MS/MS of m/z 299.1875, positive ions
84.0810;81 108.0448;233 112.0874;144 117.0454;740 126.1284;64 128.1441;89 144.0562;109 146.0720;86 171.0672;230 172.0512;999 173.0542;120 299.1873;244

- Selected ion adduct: [M+H]+
- Monoisotopic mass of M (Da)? 298.1794
- Formulas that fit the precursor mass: C14H23FN4O2 (-0.9 ppm), C17H22N4O (+2.9 ppm), C12H28FN2O3P (-6.5 ppm), C14H28F2O2S (+8.1 ppm), C14H26N4OS (-8.4 ppm); 16 CHNOPSFCl formulas within 10 ppm
- Which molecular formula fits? C17H22N4O
- What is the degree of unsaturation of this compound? 9
- Assigned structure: CCC1CCCCCN1C(=O)c1nnc2ccccc2c1N
- Structure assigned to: 3-(2-ethylazepane-1-carbonyl)cinnolin-4-amine
- MS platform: Bruker timsTOF Pro 2
- Which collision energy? 40 eV
- Collision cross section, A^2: 172.2
